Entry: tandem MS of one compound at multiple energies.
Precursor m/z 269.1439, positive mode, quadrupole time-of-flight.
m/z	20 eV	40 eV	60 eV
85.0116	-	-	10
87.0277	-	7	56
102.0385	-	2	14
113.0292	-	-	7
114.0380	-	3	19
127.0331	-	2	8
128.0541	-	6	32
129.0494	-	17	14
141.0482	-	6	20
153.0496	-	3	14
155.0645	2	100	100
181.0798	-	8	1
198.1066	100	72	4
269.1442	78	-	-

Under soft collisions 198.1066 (C9H16N3S+) leads; under hard collisions 155.0645 (C7H11N2S+) leads.
{"adduct": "[M+H]+", "fragments": "198.1066 C9H16N3S+, 155.0645 C7H11N2S+, 153.0496 C7H9N2S+, 141.0482 C6H9N2S+, 129.0494 C5H9N2S+, 114.0380 C5H8NS+", "formula": "C12H20N4OS", "smiles": "Cc1nc(N2CCN(C(=O)C(C)N)CC2)sc1C"}
